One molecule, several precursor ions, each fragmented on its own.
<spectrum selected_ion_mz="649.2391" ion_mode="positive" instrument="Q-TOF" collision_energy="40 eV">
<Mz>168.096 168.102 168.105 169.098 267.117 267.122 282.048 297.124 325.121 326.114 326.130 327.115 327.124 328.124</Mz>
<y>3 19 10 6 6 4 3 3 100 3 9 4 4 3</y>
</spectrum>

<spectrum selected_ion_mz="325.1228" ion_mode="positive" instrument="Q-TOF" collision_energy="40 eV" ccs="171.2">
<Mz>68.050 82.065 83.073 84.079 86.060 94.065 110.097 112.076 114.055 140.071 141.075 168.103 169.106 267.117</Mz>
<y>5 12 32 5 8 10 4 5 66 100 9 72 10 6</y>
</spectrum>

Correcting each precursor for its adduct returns 324.1159 from 649.2391 as [2M+H]+; 324.1155 from 325.1228 as [M+H]+.
formula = C15H20N2O4S
fragments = from the [M+H]+ precursor, 168.103 C9H14NO2+; 140.071 C7H10NO2+; 114.055 C5H8NO2+; 83.073 C5H9N+; 82.065 C5H8N+
smiles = O=C1OCCC1N1CCCC(NS(=O)(=O)c2ccccc2)C1
name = N-[1-(2-oxooxolan-3-yl)piperidin-3-yl]benzenesulfonamide
